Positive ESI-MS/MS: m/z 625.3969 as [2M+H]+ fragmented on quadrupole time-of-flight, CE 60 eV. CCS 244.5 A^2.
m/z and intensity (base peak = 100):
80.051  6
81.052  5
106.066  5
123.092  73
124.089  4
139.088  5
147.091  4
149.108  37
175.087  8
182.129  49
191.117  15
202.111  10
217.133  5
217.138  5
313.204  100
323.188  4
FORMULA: C18H24N4O
SMILES: Cc1n[nH]c(C)c1C(C)CC(=O)N1CCCC1c1cccnc1
